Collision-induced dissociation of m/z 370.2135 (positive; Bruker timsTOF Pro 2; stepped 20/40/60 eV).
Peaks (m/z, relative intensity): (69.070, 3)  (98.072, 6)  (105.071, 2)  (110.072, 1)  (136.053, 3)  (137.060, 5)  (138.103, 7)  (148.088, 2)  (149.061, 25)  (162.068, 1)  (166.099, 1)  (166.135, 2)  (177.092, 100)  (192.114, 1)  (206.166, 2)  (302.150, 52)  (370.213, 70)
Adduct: [M+H]+
Neutral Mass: 369.2052
Precursor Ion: C21H28N3O3+
Fragments: 302.150 C16H20N3O3+; 177.092 C11H13O2+; 149.061 C9H9O2+; 138.103 C7H12N3+; 137.060 C8H9O2+; 98.072 C4H8N3+
Formula: C21H27N3O3
Rdbe: 10
Groups: amide; benzene ring; pyrazole
Smiles: Cc1cc(NC(=O)C(C)(C)c2ccc3c(c2)OCCO3)nn1C(C)C1CC1
